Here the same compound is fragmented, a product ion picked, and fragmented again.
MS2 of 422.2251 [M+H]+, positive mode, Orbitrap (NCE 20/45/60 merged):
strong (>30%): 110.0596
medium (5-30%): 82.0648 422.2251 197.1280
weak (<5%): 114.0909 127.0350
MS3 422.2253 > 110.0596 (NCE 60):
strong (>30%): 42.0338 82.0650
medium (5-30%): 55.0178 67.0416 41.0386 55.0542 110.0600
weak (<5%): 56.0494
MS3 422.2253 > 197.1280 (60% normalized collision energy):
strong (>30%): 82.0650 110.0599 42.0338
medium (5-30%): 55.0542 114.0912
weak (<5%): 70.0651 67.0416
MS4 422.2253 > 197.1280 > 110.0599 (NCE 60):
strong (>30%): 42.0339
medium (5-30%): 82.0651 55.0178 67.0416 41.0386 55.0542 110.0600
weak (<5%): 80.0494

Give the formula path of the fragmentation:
C22H30F2N3O3+ -(C16H22F2N2O2)-> C6H8NO+
C22H30F2N3O3+ -(C12H13F2NO)-> C10H17N2O2+ -(C4H9NO)-> C6H8NO+
1. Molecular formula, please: C22H29F2N3O3
2. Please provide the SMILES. O=C1CC(NC(=O)C2(c3ccc(F)cc3F)CCCC2)CN1CCN1CCOCC1
